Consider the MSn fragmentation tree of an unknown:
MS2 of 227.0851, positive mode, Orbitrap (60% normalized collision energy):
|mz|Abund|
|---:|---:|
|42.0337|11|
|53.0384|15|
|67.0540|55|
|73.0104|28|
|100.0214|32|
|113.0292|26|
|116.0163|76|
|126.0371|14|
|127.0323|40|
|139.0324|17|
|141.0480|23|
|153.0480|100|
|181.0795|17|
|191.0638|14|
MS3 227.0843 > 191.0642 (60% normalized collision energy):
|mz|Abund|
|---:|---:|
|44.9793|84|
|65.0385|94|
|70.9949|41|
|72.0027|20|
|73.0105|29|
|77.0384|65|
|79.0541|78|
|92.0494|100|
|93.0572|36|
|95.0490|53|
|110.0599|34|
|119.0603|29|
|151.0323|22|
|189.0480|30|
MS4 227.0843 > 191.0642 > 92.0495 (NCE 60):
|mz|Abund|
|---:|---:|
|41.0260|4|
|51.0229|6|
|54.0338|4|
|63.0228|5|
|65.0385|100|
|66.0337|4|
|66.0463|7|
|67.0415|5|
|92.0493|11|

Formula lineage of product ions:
C10H15N2O2S+ -(H4O2)-> C10H11N2S+ -(C4H5NS)-> C6H6N+
Ionized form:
[M+H]+
Which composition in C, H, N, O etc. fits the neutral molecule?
C10H14N2O2S
Inferred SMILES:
Cc1csc(N2CCCC(C(=O)O)C2)n1
